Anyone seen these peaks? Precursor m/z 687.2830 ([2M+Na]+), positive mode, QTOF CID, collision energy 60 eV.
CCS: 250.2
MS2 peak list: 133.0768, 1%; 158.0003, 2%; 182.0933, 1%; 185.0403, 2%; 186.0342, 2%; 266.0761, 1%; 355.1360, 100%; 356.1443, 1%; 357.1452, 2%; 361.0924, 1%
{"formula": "C14H19F3N4O2", "smiles": "C1CN(CC(C)C)C(=O)CN1C(=O)c1cc(C(F)(F)F)n(C)n1"}
